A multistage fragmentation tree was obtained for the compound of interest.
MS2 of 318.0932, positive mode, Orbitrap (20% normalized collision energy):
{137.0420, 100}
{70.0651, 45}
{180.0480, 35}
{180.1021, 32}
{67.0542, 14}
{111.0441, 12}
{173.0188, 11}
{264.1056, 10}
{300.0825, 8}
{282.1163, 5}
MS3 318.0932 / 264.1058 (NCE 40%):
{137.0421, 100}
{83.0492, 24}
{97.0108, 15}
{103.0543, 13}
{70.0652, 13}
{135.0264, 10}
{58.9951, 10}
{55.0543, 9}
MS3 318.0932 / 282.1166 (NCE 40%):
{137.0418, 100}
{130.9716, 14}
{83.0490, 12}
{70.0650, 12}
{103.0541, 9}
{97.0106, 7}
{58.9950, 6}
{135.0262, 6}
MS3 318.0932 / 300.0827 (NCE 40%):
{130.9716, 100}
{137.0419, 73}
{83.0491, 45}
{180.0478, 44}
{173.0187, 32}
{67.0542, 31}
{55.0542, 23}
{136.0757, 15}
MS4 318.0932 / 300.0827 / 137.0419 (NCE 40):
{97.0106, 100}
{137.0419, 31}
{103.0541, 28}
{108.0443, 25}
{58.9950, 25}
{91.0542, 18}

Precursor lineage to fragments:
C14H21ClNO3S+, minus ClH3O gives C14H18NO2S+
C14H21ClNO3S+, minus ClH gives C14H20NO3S+
C14H21ClNO3S+, minus H2O gives C14H19ClNO2S+, minus C6H10ClNO2 gives C8H9S+
Which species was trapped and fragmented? [M+H]+
From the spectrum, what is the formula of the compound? C14H20ClNO3S
Elucidated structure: C1CC(O)(C(O)C(=O)NCCCCc2ccc(Cl)s2)C1
